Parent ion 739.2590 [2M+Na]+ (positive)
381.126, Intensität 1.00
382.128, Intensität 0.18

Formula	C19H22N2O3S
Instrument	Bruker timsTOF Pro 2
Collision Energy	60 eV
Ccs	258.4
